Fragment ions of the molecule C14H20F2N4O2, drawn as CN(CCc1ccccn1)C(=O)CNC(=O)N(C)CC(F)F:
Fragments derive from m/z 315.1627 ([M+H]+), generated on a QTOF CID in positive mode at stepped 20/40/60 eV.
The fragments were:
315.163 = 16.0 = C14H21F2N4O2+, 220.108 = 76.4 = C11H14N3O2+, 179.063 = 6.4 = C6H9F2N2O2+, 151.068 = 6.8 = C5H9F2N2O+, 137.108 = 45.2,
122.042 = 40.3 = C4H6F2NO+, 106.066 = 100.0 = C4H9FNO+, 96.063 = 2.8 = C3H8F2N+, 94.066 = 34.2, 78.034 = 8.5 = C5H4N+,
74.040 = 3.7 = C3H5FN+
CCS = 163.3
